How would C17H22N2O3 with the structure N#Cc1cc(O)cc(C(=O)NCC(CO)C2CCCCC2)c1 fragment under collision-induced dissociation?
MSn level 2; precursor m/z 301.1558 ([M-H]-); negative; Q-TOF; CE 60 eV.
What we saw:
       m/z  intensité
    90.035         66
    91.019         65
   116.014        120
   117.021        125
   118.030        999
   125.097         27
   143.025         47
   146.024         36
   171.019         67
   172.027         27
   173.036        529
   201.067         42
CCS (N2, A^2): 181.7
